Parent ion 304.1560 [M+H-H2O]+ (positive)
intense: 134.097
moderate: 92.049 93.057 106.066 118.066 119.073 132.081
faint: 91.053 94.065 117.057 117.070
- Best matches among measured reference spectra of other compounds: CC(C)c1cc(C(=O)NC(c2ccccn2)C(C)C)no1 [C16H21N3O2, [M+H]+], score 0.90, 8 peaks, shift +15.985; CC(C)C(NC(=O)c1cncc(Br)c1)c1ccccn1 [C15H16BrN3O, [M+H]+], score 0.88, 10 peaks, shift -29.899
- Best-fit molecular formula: C18H19N5O
- Inferred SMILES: CC(CNc1ccccc1)NC(=O)c1cc(-n2cccn2)ccn1
- Instrument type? Bruker timsTOF Pro 2
- Energy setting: 40 eV
- Collision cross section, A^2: 167.1
